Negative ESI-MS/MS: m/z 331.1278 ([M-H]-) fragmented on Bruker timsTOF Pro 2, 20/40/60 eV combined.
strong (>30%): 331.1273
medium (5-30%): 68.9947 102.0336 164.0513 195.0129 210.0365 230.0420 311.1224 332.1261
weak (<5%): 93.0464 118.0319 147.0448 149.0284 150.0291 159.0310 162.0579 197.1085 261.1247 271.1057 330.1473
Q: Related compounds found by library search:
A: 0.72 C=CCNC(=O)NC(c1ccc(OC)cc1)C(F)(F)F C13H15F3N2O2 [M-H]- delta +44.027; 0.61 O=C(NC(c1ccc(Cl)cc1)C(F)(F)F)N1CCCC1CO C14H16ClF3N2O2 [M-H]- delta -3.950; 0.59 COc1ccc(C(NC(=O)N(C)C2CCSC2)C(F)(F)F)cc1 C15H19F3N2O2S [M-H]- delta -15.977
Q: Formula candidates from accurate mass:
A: C15H19F3N2O3 (+0.9 ppm), C11H21N6O4P (-3.4 ppm), C12H23F3N2O3S (-9.2 ppm), C13H27ClFO4P (+9.4 ppm); 61 CHNOPSFCl formulas within 10 ppm
Q: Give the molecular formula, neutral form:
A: C15H19F3N2O3
Q: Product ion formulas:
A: 311.1224 C15H17F2N2O3-; 164.0513 C9H7FNO-; 68.9947 CF3-
Q: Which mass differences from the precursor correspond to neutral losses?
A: FH (hydrogen fluoride) to 311.1224
Q: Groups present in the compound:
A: alcohol, methoxy, urea, benzene ring, pyrrolidine, trifluoromethyl
Q: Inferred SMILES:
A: O=C(NC(c1ccc(OC)cc1)C(F)(F)F)N1CCCC1CO
Q: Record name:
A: 2-(hydroxymethyl)-N-[2,2,2-trifluoro-1-(4-methoxyphenyl)ethyl]pyrrolidine-1-carboxamide
